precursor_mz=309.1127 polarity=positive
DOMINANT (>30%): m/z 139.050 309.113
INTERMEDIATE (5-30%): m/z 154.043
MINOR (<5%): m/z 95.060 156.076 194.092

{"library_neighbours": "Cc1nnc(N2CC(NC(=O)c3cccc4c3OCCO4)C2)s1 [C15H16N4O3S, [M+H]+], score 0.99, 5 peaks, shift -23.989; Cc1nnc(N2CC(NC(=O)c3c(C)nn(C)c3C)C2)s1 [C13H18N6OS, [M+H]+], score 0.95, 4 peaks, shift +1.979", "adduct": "[M+H]+", "formula": "C12H16N6O2S", "fragments": "194.092 C9H12N3O2+, 154.043 C6H8N3S+, 139.050 C6H7N2O2+", "rdbe": "8", "smiles": "COc1nn(C)cc1C(=O)NC1CN(c2nnc(C)s2)C1", "instrument": "Orbitrap ID-X", "collision_energy": "NCE 20%"}
